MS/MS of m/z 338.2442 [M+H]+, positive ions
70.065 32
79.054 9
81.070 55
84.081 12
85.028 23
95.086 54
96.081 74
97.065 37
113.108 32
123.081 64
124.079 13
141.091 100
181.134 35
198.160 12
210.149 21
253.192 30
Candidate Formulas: C18H31N3O3 (+1.1 ppm), C15H32FN3O4 (-2.3 ppm), C18H31F4N (-6.9 ppm); 16 CHNOPSFCl formulas within 10 ppm
Formula: C18H31N3O3
Precursor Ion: C18H32N3O3+
Fragments: 141.091 C8H13O2+; 123.081 C8H11O+; 96.081 C6H10N+
Groups: amide; tertiary amine; piperidine
Smiles: O=C(CCC1CCCCO1)NC1CCN(CC(=O)NC2CC2)CC1
Instrument: Bruker timsTOF Pro 2
Collision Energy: 40 eV
Ccs: 188.5
